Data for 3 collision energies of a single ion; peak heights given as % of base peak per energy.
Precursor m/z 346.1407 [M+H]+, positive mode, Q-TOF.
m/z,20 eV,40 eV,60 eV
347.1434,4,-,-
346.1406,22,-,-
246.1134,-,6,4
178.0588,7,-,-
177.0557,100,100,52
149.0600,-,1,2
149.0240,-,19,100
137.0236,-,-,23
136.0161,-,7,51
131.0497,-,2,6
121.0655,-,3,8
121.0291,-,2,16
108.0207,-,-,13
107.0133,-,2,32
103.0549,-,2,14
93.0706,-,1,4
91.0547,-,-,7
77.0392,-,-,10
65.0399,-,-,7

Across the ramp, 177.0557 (C10H9O3+) is the base peak at the low end and 149.0240 (C8H5O3+) at the high end.
- Determine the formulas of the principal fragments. 177.0557 C10H9O3+, 149.0240 C8H5O3+, 137.0236 C7H5O3+, 121.0291 C7H5O2+, 107.0133 C6H3O2+, 103.0549 C8H7+
- What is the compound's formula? C17H19N3O5
- Annotation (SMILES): O=C(NC1COCC1Oc1cn[nH]c1)c1cccc2c1OCCCO2
